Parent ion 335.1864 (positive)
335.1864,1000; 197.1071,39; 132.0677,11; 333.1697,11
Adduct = [M+H]+
Neutral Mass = 334.1794
Candidate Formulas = C20H22N4O (-0.7 ppm), C12H24ClFN8 (-1.6 ppm), C13H19FN10 (+3.9 ppm), C8H25F2N8O2P (-4.5 ppm); 17 CHNOPSFCl formulas within 5 ppm
Formula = C20H22N4O
Smiles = Cn1ccc(CN2CCC(c3ccc4cccnc4n3)CC2)cc1=O
Instrument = Orbitrap ID-X
Collision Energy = NCE 20%
